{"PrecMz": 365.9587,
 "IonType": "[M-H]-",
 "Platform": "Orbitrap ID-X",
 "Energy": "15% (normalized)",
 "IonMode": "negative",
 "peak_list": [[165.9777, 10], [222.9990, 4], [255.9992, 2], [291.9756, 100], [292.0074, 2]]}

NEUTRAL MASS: 366.9675
PRECURSOR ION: C14H9ClN3OS3-
FORMULA: C14H10ClN3OS3
RDBE: 11
GROUPS: amide; thioether; benzene ring; thiophene; thiazole; aryl chloride
SMILES: O=C(CSc1nc2ccccc2s1)NN=Cc1ccc(Cl)s1
NAME: 2-(1,3-benzothiazol-2-ylsulfanyl)-N'-[(E)-(5-chlorothiophen-2-yl)methylidene]acetohydrazide
